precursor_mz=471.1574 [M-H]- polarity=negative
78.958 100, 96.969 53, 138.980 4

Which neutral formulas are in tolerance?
C27H24N2O6 (+2.6 ppm), C25H26F6S (-2.7 ppm), C22H30FO8P (-3.3 ppm); 160 CHNOPSFCl formulas within 5 ppm
So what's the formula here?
C22H30FO8P
Can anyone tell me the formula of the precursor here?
C22H29FO8P-
Main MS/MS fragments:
138.980 C2H4O5P-, 96.969 H2O4P-, 78.958 O3P-
List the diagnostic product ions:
96.969 = dihydrogen phosphate, 78.958 = metaphosphate
Q: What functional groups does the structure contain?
ketone; alcohol; phosphate; steroid-type tetracycle
Which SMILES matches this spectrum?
CC1CC2C3CCC4=CC(=O)C=CC4(C)C3(F)C(O)CC2(C)C1(O)C(=O)COP(=O)(O)O
MS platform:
Orbitrap ID-X
CE:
45% (normalized)
